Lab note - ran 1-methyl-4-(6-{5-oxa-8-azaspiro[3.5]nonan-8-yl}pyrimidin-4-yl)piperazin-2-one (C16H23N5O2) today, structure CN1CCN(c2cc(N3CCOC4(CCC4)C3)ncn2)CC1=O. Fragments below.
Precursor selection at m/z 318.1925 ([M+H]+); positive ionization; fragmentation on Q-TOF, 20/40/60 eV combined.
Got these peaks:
{136.0860, 5}; {149.0821, 9}; {163.0982, 9}; {177.1139, 2}; {205.1083, 5}; {219.1244, 13}; {233.1400, 10}; {234.1359, 15}; {247.1553, 14}; {258.1351, 2}; {290.1614, 16}; {290.1978, 3}; {318.1930, 100}
